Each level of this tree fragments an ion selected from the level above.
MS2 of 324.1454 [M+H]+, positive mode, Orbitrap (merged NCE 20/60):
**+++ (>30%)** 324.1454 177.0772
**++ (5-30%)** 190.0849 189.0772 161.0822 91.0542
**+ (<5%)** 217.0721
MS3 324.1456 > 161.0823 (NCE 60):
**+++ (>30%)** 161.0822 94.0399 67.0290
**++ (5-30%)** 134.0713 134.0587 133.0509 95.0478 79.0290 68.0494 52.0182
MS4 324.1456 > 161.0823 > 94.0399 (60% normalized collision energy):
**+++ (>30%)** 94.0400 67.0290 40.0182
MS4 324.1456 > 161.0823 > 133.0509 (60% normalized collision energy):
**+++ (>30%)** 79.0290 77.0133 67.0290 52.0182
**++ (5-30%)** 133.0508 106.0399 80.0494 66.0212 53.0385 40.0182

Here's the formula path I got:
C17H18N5O2+ -(C9H9NO2)-> C8H9N4+ -(C2H4)-> C6H5N4+
- Deduce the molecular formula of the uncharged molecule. C17H17N5O2
- Structure, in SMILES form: O=C(Cn1cnc2nc3n(c2c1=O)CCC3)NCc1ccccc1
